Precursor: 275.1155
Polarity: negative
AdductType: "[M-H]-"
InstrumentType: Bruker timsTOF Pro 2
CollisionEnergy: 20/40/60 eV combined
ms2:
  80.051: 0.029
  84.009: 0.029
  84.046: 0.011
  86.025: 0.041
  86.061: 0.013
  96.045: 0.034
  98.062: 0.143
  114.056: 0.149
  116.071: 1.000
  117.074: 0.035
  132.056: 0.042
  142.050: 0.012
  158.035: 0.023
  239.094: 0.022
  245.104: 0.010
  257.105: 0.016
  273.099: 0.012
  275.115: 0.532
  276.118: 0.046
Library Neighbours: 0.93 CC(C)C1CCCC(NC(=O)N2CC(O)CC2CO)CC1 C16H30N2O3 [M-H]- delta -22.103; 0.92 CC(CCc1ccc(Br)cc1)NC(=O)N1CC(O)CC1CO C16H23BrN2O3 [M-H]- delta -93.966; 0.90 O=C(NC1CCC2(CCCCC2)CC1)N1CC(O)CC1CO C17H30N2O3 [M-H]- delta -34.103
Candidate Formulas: C13H16N4O3 (+1.9 ppm), C11H21N2O4P (-4.0 ppm), C10H20ClF3N2O (+4.2 ppm); 16 CHNOPSFCl formulas within 10 ppm
Formula: C13H16N4O3
Precursor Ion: C13H15N4O3-
Fragments: 116.071 C5H10NO2-; 114.056 C5H8NO2-; 98.062 C5H8NO-
Smiles: O=C(Nc1cnn2ccccc12)N1CC(O)CC1CO
Name: 4-hydroxy-2-(hydroxymethyl)-N-{pyrazolo[1,5-a]pyridin-3-yl}pyrrolidine-1-carboxamide
